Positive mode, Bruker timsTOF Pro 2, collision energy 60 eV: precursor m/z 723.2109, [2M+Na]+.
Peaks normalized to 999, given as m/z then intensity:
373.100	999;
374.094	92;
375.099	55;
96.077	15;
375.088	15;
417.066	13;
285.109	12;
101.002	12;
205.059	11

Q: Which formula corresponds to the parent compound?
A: C17H19FN2O3S
Q: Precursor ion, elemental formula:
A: C34H38F2N4NaO6S2+
Q: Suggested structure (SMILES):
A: C(c1ccc(F)cc1)c1nc(C)c(C(=O)NC(C)(C)C(=O)OC)s1
Q: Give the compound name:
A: methyl 2-({2-[(4-fluorophenyl)methyl]-4-methyl-1,3-thiazol-5-yl}formamido)-2-methylpropanoate
